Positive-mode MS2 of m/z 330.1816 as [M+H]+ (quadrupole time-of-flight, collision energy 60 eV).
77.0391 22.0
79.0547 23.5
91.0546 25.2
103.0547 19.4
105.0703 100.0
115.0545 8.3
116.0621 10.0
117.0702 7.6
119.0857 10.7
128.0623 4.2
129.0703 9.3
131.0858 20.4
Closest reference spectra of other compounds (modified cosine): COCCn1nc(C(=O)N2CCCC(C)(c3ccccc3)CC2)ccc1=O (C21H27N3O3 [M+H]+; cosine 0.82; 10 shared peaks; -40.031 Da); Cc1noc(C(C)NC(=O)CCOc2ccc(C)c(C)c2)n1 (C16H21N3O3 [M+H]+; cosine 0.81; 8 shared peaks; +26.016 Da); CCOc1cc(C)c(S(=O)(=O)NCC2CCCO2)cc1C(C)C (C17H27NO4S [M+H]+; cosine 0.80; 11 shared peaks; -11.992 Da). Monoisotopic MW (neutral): 329.1739. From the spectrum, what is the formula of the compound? C18H23N3O3. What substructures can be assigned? amide; benzene ring; piperidine. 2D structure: Cc1ccc(C2C(C)CCCN2C(=O)Cn2nc(C)oc2=O)cc1.
